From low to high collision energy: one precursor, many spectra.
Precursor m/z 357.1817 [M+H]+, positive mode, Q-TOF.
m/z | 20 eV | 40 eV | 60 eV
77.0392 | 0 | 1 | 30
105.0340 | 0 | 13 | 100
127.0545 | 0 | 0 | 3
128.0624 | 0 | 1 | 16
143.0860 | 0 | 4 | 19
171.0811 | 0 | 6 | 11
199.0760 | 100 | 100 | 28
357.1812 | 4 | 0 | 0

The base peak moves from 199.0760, C13H11O2+, at the lowest energy to 105.0340, C7H5O+, at the highest.
Exercise: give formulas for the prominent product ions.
199.0760 C13H11O2+; 171.0811 C12H11O+; 143.0860 C11H11+; 128.0624 C10H8+; 105.0340 C7H5O+; 77.0392 C6H5+
Q: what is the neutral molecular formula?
C20H24N2O4
SMILES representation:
COCC(=O)N1CCN(C(=O)c2c(-c3ccccc3)oc(C)c2C)CC1
